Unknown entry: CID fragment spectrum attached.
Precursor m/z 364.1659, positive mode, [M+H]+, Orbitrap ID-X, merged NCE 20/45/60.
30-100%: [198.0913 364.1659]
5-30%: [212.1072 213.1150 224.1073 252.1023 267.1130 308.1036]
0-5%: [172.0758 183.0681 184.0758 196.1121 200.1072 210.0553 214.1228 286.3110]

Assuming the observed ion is [M+H]+, M is 364.1659 - 1.0073 = 363.1586 Da.
There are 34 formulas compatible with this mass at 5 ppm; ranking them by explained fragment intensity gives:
C21H21N3O3 +0.9 ppm, 98%
C11H19F2N9O3 +2.0 ppm, 97%
C12H23FN7O3P +0.6 ppm, 95%
C16H22ClN7O +3.3 ppm, 92%
C15H22N7O2P +3.8 ppm, 92%
Fragment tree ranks C21H21N3O3 first (+0.9 ppm, RDBE 13).
Fragment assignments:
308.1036 C17H14N3O3+, loss of C4H8
267.1130 C16H15N2O2+, loss of C5H7NO
252.1023 C16H14NO2+, loss of C5H8N2O
224.1073 C15H14NO+, loss of C6H8N2O2
214.1228 C14H16NO+, loss of C7H6N2O2
213.1150 C14H15NO+, loss of C7H7N2O2
212.1072 C14H14NO+, loss of C7H8N2O2
198.0913 C13H12NO+, loss of C8H10N2O2
183.0681 C12H9NO+, loss of C9H13N2O2
What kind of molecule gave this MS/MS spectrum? Organoheterocyclic compounds > Piperazinoazepines
Which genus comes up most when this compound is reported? Aspergillus
Output: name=Austamide; formula=C21H21N3O3; smiles=C1(C)(C)C=CN2C(=O)C3=CCCN3C(=O)C2CC12Nc1ccccc1C2=O
